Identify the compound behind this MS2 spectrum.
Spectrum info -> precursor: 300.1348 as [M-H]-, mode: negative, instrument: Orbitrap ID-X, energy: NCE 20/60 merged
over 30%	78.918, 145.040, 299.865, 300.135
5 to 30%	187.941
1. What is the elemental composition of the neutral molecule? C16H19N3O3
2. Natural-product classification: Alkaloids; Anthranilic acid alkaloids; Quinazoline alkaloids
3. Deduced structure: O=C(CC1NCCCC1O)Cn1cnc2ccccc2c1=O
4. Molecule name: Febrifugine
5. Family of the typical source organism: Hydrangeaceae
